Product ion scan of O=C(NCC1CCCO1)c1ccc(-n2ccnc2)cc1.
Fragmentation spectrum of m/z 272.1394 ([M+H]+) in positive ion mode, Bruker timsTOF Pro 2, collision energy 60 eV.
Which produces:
peakList = [(89.039, 5), (90.047, 5), (91.055, 3), (116.050, 8), (117.058, 17), (143.061, 23), (144.069, 100)]
